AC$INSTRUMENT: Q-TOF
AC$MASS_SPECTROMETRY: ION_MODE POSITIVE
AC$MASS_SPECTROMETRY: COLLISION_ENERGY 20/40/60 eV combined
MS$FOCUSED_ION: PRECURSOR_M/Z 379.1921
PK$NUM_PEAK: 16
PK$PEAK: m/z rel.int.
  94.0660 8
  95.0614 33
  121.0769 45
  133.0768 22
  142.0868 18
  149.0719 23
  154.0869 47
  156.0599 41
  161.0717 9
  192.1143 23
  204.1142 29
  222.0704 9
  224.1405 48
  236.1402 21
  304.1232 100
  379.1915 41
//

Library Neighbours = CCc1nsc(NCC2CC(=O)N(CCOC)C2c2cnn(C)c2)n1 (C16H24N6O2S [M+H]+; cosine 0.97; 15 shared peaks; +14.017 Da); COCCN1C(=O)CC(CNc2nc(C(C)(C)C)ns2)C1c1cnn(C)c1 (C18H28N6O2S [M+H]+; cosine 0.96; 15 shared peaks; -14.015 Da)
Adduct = [M+H]+
Candidate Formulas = C17H32ClN2O3P (+2.4 ppm), C17H26N6O2S (+2.7 ppm), C16H25F3N4O3 (-8.1 ppm), C17H29F2N2O3P (-9.4 ppm); 75 CHNOPSFCl formulas within 10 ppm
Formula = C17H26N6O2S
Fragments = 304.1232 C14H18N5OS+, 224.1405 C11H18N3O2+, 154.0869 C8H12NO2+
Rdbe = 8
Groups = lactam, methoxy, pyrazole
Smiles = COCCN1C(=O)CC(CNc2nc(C(C)C)ns2)C1c1cnn(C)c1
